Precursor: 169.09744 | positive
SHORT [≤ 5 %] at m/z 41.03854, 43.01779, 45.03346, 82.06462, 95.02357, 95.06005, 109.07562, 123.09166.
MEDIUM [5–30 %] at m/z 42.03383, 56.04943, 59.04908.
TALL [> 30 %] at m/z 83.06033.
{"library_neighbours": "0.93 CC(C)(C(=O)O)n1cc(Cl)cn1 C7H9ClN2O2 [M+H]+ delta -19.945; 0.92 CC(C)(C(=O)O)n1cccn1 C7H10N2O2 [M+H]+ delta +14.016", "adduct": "[M+H]+", "candidate_formulas": "C8H12N2O2 (+1.7 ppm)", "formula": "C8H12N2O2", "smiles": "Cc1ccn(C(C)(C)C(=O)O)n1", "instrument": "Orbitrap ID-X", "collision_energy": "NCE 60"}
